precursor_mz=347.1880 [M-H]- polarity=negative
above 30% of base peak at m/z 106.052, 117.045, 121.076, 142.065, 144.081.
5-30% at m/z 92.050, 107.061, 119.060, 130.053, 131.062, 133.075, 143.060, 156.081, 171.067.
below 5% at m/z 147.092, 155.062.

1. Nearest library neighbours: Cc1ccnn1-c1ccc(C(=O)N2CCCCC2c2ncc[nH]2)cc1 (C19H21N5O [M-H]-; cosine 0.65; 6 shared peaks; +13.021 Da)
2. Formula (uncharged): C21H24N4O
3. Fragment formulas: 144.081 C10H10N-; 142.065 C10H8N-; 117.045 C7H5N2-
4. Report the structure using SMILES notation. Cc1ccncc1N1CCN(C(=O)Cc2c[nH]c3c(C)cccc23)CC1
5. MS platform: Bruker timsTOF Pro 2
6. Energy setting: 60 eV
7. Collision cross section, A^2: 182.3
